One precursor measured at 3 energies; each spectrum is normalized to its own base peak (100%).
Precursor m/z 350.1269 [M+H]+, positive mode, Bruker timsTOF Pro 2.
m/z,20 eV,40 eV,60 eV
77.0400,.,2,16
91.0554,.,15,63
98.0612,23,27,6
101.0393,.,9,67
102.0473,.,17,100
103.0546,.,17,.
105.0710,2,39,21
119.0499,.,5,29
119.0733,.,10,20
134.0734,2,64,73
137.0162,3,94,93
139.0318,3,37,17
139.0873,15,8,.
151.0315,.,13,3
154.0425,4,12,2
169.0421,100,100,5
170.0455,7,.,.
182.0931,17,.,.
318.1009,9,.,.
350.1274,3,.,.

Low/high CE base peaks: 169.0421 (C9H10ClO+) / 102.0473 (C8H6+).
Question: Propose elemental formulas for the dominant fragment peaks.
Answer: 182.0931 C8H12N3O2+; 169.0421 C9H10ClO+; 154.0425 C8H9ClN+; 151.0315 C9H8Cl+; 139.0873 C7H11N2O+; 139.0318 C8H8Cl+; 137.0162 C8H6Cl+; 119.0733 C8H9N+
Question: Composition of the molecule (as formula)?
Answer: C17H20ClN3O3
Question: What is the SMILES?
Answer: COCC(NC(=O)Nc1c(C)noc1C1CC1)c1ccc(Cl)cc1
